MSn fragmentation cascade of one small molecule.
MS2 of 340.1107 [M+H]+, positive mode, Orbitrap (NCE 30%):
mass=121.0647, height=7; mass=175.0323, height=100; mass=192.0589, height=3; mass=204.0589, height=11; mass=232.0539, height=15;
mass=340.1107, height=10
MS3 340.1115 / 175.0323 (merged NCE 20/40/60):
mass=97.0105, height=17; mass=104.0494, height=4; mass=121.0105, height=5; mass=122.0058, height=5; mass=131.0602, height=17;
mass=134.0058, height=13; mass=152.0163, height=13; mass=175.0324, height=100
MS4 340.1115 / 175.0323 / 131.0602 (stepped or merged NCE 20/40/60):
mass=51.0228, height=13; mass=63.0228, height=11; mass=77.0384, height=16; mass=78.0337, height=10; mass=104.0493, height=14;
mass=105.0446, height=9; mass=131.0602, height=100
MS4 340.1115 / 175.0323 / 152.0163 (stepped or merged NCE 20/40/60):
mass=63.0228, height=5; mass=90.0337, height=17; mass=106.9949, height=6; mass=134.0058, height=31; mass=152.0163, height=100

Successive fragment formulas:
C18H18N3O2S+, minus C9H11NO2 gives C9H7N2S+, minus CS gives C8H7N2+
{"formula": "C18H17N3O2S", "smiles": "Cc1ccccc1OCC(=O)NCc1nccnc1-c1ccsc1"}
